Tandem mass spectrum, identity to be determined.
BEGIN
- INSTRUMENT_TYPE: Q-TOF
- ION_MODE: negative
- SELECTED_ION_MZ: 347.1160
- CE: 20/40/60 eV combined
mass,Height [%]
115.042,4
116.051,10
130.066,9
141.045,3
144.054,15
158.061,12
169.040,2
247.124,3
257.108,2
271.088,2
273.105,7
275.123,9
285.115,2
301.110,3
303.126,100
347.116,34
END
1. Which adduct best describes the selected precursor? [M-H]-
2. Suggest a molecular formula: C19H16N4O3
3. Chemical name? 2-[4-(1H-1,2,3-triazol-1-yl)benzoyl]-1,2,3,4-tetrahydroisoquinoline-3-carboxylic acid
4. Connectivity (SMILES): c1ccc2c(c1)CN(C(=O)c1ccc(-n3ccnn3)cc1)C(C(=O)O)C2
